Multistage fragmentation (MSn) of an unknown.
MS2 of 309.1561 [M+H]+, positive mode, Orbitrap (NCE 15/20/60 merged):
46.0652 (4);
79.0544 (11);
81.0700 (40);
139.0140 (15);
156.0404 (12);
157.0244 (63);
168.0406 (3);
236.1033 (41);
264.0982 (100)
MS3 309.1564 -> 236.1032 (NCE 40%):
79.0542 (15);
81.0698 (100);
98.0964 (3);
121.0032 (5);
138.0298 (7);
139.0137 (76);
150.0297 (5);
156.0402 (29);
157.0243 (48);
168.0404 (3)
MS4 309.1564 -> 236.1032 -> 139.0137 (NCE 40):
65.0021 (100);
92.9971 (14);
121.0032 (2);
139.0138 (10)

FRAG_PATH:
C14H21N4O4+ -(C3H7NO)-> C11H14N3O3+ -(C6H11N)-> C5H3N2O3+
Which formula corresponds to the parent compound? C14H20N4O4
Molecular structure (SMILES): CN(C)C(=O)C1(CNC(=O)c2cc(C(=O)O)[nH]n2)CCCC1
